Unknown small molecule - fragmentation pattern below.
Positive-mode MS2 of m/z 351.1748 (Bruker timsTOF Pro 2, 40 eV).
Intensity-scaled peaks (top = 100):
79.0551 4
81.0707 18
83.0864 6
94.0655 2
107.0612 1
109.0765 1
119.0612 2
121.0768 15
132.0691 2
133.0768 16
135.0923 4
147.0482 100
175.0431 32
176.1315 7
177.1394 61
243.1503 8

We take [M+H]+, so the intact neutral weighs 351.1748 - 1.0073 = 350.1675 Da.
Elemental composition C18H26N2O3S (+3.2 ppm, RDBE 7), picked from 50 formulas within 10 ppm.
Which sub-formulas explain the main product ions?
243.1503 C15H19N2O+, loss of C3H8O2S
177.1394 C11H17N2+, loss of C7H10O3S
175.0431 C7H11O3S+, loss of C11H16N2
147.0482 C6H11O2S+, loss of C12H16N2O
133.0768 C8H9N2+, loss of C10H18O3S
121.0768 C7H9N2+, loss of C11H18O3S
81.0707 C6H9+, loss of C12H18N2O3S
Annotation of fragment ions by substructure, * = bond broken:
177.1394 *N1CC(C(C)C)Nc2ccccc21
175.0431 *C(=O)CC1CCCS(=O)(=O)C1
147.0482 *CC1CCCS(=O)(=O)C1
133.0768 *C1CN(*)c2ccccc2N1
Everything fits CC(C)C1CN(C(=O)CC2CCCS(=O)(=O)C2)c2ccccc2N1, a C18H26N2O3S molecule.
